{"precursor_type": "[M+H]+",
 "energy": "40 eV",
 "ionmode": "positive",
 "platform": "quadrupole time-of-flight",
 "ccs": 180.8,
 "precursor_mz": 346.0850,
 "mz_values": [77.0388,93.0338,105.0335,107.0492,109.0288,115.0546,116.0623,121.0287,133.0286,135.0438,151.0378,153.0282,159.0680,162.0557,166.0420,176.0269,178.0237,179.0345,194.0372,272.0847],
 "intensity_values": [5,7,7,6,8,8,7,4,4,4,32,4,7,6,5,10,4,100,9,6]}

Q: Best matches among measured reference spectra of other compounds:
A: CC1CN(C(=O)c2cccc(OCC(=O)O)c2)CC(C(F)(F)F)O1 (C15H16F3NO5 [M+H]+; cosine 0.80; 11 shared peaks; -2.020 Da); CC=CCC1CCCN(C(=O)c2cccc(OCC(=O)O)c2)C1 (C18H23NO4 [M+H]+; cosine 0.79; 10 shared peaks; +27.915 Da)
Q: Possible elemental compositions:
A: C13H13F2N3O6 (+1.4 ppm), C10H14F3N3O7 (-1.9 ppm), C18H16ClNO4 (+2.7 ppm), C13H13F6NO3 (-6.5 ppm), C19H11N3O4 (+8.0 ppm); 95 CHNOPSFCl formulas within 10 ppm
Q: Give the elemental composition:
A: C18H16ClNO4
Q: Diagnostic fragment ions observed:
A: 105.0335 = benzoyl
Q: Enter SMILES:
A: c1(Cl)cccc2c1CCN(C(=O)c1cccc(OCC(=O)O)c1)C2
